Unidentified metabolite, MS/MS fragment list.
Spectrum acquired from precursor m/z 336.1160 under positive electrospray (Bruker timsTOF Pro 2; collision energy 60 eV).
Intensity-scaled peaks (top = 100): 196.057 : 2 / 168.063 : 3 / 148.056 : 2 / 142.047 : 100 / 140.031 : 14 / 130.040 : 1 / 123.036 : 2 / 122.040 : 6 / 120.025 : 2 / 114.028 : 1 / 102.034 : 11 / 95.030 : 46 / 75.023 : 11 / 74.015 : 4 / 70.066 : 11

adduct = [M+H]+
neutral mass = 335.1081
precursor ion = C16H16F2N3O3+
diagnostic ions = 70.066 = pyrrolinium (proline/pyrrolidine immonium)
formula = C16H15F2N3O3
rdbe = 10
smiles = O=C1C(N2C(=O)C3CCCN3C2=O)CCN1c1c(F)cccc1F
name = (7aS)-2-[1-(2,6-difluorophenyl)-2-oxopyrrolidin-3-yl]-hexahydro-1H-pyrrolo[1,2-c]imidazole-1,3-dione
